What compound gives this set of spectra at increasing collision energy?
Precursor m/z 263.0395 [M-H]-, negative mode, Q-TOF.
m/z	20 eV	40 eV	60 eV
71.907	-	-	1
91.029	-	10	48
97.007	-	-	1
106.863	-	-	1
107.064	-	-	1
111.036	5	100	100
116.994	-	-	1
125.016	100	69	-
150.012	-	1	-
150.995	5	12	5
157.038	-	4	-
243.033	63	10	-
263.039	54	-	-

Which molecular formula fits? C13H10ClFN2O
Write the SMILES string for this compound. O=C(Cc1cccc(Cl)c1)Nc1ccncc1F
